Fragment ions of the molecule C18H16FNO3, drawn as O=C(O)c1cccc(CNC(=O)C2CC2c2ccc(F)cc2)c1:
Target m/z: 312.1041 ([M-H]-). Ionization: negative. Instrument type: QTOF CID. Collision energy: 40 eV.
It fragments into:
> 30 % | 178.066, 161.041 [C10H6FO-], 148.033 [C9H5FO-], 135.062 [C9H8F-], 133.043, 95.028
5–30 % | 133.031
≤ 5 % | 92.050
